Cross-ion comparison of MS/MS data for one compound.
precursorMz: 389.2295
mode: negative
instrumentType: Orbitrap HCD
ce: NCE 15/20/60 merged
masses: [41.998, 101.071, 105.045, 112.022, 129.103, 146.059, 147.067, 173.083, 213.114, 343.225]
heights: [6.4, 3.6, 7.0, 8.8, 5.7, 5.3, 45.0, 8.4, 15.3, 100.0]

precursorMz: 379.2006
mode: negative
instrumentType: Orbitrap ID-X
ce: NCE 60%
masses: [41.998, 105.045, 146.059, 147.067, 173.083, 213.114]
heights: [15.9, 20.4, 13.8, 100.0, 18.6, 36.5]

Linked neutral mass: 344.2313 from 389.2295 as [M+HCOO]-, 344.2312 from 379.2006 as [M+Cl]-
{"formula": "C18H28N6O", "fragments": "from the [M+Cl]- precursor, 213.114 C12H13N4-, 173.083 C9H9N4-, 147.067 C7H7N4-, 105.045 C6H5N2-, 41.998 CNO-", "name": "2-(diethylamino)-N-{[3-({6-methyl-5H-pyrrolo[3,2-d]pyrimidin-4-yl}amino)cyclobutyl]methyl}acetamide", "smiles": "CCN(CC)CC(=O)NCC1CC(Nc2ncnc3cc(C)[nH]c23)C1"}
